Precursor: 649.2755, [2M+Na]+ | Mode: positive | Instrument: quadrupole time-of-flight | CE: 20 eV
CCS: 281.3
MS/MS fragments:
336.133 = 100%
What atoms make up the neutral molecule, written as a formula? C17H19N3O3.
